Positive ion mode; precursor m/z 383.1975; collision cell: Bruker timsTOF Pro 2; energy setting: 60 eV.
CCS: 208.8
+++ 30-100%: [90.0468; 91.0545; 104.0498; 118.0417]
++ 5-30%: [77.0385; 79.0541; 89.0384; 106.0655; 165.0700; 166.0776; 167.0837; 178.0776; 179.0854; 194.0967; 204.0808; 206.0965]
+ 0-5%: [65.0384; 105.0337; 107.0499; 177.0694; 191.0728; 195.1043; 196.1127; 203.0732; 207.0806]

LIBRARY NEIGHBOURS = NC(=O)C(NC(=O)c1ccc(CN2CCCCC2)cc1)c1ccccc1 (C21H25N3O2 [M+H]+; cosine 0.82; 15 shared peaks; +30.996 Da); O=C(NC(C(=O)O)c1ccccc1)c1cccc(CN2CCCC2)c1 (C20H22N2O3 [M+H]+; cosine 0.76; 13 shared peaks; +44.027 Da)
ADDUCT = [M+H]+
FORMULA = C22H26N2O4
SMILES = c1(C(NC(=O)c2ccc(CN3CC(C)OC(C)C3)cc2)C(=O)O)ccccc1
